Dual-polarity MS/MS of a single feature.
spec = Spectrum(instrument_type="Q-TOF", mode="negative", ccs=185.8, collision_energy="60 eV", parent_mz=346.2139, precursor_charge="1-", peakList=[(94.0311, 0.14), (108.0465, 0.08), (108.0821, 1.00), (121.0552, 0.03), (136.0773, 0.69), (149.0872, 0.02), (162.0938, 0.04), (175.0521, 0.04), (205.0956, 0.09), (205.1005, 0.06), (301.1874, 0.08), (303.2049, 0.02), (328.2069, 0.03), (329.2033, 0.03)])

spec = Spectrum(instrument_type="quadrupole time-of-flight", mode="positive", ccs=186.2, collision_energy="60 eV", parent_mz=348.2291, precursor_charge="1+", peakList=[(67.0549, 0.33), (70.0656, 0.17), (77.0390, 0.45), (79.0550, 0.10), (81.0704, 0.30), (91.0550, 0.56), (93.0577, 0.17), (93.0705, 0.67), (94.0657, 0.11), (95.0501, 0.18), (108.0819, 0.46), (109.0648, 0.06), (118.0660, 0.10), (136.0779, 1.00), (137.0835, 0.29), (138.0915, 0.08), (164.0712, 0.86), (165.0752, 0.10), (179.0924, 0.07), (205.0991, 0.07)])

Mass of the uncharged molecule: 347.2212 from 346.2139 as [M-H]-; 347.2218 from 348.2291 as [M+H]+.
1. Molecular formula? C19H29N3O3
2. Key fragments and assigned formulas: from the [M-H]- precursor, 175.0521 C9H7N2O2-, 136.0773 C8H10NO-, 108.0821 C7H10N-, 108.0465 C6H6NO-, 94.0311 C5H4NO-
3. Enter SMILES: CC(C)c1cc(C(=O)N2CCCC(CC(C)(C)C(N)=O)C2)cc(O)n1
